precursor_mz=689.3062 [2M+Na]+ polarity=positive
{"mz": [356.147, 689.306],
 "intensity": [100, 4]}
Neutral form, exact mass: 333.1576. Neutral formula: C18H23NO5. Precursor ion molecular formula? C36H46N2NaO10+. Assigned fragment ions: 356.147 C18H23NNaO5+. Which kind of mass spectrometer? Bruker timsTOF Pro 2. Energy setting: 20 eV. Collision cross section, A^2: 259.8.
